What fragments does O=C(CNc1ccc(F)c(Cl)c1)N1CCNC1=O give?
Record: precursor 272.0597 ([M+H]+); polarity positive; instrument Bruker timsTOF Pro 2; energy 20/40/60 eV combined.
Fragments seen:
s [>30%]: 87.0560 [C3H7N2O+] 127.0512 [C5H7N2O2+] 158.0178 [C7H6ClFN+]. m [5-30%]: 95.0299 [C6H4F+] 122.0409 [C7H5FN+] 123.0490 [C7H6FN+] 128.9910 [C6H3ClF+] 129.9989 [C6H4ClF+].
